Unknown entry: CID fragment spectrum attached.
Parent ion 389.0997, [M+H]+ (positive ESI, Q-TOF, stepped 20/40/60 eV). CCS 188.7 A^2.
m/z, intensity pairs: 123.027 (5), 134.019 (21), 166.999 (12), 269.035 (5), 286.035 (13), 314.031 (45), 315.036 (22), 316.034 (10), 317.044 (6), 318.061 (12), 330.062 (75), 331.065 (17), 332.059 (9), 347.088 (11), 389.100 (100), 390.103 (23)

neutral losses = C2H2O (ketene) to 347.088
formula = C19H20N2O3S2
smiles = COc1ccc(-c2nc(-c3ccc(CCNC(C)=O)s3)cs2)cc1OC
